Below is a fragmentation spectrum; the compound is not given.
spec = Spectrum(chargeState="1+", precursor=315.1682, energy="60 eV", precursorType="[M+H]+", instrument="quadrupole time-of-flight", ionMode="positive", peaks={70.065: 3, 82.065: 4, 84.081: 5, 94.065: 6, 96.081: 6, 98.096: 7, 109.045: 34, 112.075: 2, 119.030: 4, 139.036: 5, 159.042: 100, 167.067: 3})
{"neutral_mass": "314.1606", "precursor_ion": "C16H22F3N2O+", "diagnostic_ions": "84.081 = tetrahydropyridinium (piperidine type)", "formula": "C16H21F3N2O", "rdbe": "6", "groups": "amide; tertiary amine; benzene ring; piperidine; trifluoromethyl", "smiles": "NC(=O)C1CCN(CCCc2ccc(C(F)(F)F)cc2)CC1"}
